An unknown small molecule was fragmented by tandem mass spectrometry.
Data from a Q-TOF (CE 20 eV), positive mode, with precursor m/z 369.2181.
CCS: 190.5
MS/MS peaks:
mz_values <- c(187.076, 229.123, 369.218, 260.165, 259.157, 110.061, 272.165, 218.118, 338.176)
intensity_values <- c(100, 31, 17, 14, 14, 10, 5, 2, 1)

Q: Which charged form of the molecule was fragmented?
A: [M+H]+
Q: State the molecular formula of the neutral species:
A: C22H28N2O3
Q: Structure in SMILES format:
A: Cc1noc(C)c1CN(C)C(=O)C1CC12CCOc1ccc(C(C)C)cc12
